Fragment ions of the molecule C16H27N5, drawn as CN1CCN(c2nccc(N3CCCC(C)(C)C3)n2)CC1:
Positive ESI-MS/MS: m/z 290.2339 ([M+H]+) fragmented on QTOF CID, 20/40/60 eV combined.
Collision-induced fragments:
-----
	290.235 1.00 C16H28N5+
	233.177 0.97 C13H21N4+
	149.083 0.06 C7H9N4+
	137.083 0.06 C6H9N4+
	259.193 0.06 C15H23N4+
	163.099 0.04 C8H11N4+
	121.064 0.04 C6H7N3+
	207.161 0.03 C11H19N4+
	150.090 0.03 C7H10N4+
	219.161 0.03 C12H19N4+
	217.146 0.02 C12H17N4+
	136.075 0.02 C6H8N4+
-----
Ion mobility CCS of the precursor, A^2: 174.0
